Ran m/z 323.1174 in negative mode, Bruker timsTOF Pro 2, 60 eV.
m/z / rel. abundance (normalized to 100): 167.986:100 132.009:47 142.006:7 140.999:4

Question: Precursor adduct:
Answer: [M-H]-
Question: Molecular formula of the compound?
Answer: C16H21ClN2O3
Question: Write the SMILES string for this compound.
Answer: CC(=O)N(C)CC(=O)Nc1cc(Cl)ccc1OCC1CCC1
